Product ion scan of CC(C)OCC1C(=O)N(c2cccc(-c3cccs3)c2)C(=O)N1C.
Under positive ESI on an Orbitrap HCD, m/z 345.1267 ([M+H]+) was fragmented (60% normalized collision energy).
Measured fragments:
(74.060 100)  (56.049 67)  (202.032 34)  (100.039 25)  (167.073 17)  (42.034 17)  (200.053 13)  (273.070 12)  (160.034 7)  (115.054 7)  (177.037 6)  (72.044 5)  (44.049 5)  (186.037 5)  (159.026 5)  (41.038 3)  (161.039 3)  (176.052 3)  (58.065 3)  (188.053 3)
